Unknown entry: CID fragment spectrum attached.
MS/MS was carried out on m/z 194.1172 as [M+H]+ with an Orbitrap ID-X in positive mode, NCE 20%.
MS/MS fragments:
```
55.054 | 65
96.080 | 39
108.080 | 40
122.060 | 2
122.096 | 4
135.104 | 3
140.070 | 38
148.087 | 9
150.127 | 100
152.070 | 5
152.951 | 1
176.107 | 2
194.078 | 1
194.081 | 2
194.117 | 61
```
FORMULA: C11H15NO2
SMILES: Cc1cc(C(=O)O)c(C)n1CC1CC1
NAME: 1-(cyclopropylmethyl)-2,5-dimethyl-1H-pyrrole-3-carboxylic acid
